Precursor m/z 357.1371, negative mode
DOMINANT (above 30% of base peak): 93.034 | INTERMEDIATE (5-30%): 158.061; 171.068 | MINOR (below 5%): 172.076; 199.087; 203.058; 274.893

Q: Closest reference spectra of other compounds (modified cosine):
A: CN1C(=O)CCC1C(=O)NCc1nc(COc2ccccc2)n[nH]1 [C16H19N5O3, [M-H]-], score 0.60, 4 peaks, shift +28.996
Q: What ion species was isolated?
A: [M+Cl]-
Q: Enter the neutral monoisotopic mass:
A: 322.1681
Q: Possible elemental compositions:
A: C12H26N4O4S (+0.7 ppm), C20H22N2O2 (-1.3 ppm), C13H22N8S (-3.5 ppm), C14H28Cl2N4 (-4.4 ppm), C17H23FN2O3 (-4.9 ppm); 15 CHNOPSFCl formulas within 5 ppm
Q: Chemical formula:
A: C20H22N2O2
Q: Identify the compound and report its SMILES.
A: N(CCCOc1ccccc1)Cc1cc(=O)c2cc(C)ccc2[nH]1
Q: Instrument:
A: Orbitrap ID-X
Q: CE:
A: 60% (normalized)
